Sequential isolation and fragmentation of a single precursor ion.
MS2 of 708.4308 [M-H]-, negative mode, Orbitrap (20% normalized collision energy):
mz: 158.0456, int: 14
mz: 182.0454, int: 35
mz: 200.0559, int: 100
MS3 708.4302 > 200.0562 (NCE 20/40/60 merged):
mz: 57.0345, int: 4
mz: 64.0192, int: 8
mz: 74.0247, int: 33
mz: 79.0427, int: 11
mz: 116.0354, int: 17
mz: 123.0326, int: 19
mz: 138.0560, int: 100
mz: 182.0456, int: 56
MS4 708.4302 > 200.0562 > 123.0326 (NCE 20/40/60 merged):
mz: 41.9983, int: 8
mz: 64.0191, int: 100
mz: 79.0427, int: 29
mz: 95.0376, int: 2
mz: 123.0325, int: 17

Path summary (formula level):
C38H62NO11- -(C30H52O6)-> C8H10NO5- -(C2H5O3)-> C6H5NO2-
Composition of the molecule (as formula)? C38H63NO11. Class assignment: Triterpenoids. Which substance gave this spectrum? Fasciculic acid C. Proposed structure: CC(O)(CC(=O)NCC(=O)O)CC(=O)OC1C(O)CC2(C)C3=C(CCC2C1(C)C)C1(C)CCC(C(CO)CCC(O)C(C)(C)O)C1(C)C(O)C3.
